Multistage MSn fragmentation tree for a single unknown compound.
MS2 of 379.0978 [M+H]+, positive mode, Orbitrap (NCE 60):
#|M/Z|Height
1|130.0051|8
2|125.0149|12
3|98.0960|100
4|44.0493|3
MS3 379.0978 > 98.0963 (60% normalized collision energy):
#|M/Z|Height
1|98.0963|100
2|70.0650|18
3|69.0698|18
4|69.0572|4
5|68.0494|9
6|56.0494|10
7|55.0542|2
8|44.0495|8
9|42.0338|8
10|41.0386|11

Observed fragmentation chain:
C19H21Cl2N2O2+ -(C13H9Cl2NO2)-> C6H12N+
Formula	C19H20Cl2N2O2
Smiles	O=C(Cc1ccccc1Cl)N1CCC(COc2ccncc2Cl)CC1
